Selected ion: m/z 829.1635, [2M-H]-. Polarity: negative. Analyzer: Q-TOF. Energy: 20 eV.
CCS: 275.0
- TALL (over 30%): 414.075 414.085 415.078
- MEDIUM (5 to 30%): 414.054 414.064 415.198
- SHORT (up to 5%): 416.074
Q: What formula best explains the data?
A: C21H19Cl2N3O2
